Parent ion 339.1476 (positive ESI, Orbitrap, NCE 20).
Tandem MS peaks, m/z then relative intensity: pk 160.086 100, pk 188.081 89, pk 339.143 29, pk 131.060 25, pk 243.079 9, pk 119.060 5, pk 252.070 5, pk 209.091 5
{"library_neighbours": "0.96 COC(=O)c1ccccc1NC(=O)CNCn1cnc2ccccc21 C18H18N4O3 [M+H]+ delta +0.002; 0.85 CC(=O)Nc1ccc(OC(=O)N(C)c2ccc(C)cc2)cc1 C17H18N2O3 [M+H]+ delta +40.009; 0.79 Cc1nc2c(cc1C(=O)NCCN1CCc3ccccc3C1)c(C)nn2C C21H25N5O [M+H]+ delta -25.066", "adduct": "[M+H]+", "formula": "C15H22N4O3S"}
